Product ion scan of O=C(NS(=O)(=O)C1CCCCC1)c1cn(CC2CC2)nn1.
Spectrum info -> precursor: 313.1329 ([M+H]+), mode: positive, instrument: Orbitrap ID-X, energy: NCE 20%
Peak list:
55.0541; 342
82.0650; 38
83.0853; 390
85.0395; 79
94.0650; 63
96.0806; 22
110.0599; 51
113.0457; 39
122.0599; 185
139.0866; 35
150.0662; 137
167.0928; 999
168.0768; 706
313.1324; 31
